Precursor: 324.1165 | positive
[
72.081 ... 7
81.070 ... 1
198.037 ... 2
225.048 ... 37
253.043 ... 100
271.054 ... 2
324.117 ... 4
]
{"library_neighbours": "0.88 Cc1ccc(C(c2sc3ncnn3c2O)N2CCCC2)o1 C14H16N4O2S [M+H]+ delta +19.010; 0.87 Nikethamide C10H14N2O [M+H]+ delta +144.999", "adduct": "[M+H]+", "neutral_mass": "323.1092", "candidate_formulas": "C18H17N3OS (0.0 ppm), C17H19ClFNO2 (+1.2 ppm), C10H21N5O3S2 (+2.0 ppm); 24 CHNOPSFCl formulas within 5 ppm", "formula": "C18H17N3OS", "neutral_losses": "C4H9N (pyrrolidine) to 253.043", "groups": "amide, benzene ring, pyridine, pyrrolidine, thiophene", "smiles": "c1cc(-c2ccccc2)nc2sc(C(=O)N3CCCC3)c(N)c12", "instrument": "Orbitrap ID-X", "collision_energy": "NCE 45"}
